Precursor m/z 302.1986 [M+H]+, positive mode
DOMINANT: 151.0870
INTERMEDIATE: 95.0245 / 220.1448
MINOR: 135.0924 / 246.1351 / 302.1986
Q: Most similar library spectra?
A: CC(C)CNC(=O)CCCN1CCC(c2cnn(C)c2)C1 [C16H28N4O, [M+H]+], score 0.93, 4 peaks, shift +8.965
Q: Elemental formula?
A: C16H23N5O
Q: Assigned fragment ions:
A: 220.1448 C12H18N3O+; 151.0870 C8H11N2O+; 95.0245 C4H3N2O+
Q: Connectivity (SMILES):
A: Cn1cc(C2CCCN2C(=O)c2cnn(C(C)(C)C)c2)cn1
Q: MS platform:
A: Bruker timsTOF Pro 2
Q: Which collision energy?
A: 20 eV
Q: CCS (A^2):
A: 176.3
